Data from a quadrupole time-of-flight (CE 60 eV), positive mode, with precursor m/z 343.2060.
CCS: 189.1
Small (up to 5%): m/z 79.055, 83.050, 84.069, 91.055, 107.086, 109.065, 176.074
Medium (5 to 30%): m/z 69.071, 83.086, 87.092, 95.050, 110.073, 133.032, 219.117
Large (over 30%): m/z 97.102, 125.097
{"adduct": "[M+H]+", "formula": "C17H30N2O3S", "smiles": "CC1(C)C(C(=O)N2CCN(C3CCS(=O)(=O)CC3)CC2)C1(C)C"}
